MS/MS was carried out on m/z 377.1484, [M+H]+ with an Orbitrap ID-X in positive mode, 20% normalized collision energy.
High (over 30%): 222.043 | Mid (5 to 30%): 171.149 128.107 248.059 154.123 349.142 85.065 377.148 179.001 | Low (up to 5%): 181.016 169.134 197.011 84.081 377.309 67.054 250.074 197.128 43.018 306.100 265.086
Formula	C17H21ClN6O2
Smiles	C(C1CCCO1)N1CCN(C(=O)c2cc(Cl)ccc2-n2cnnn2)CC1
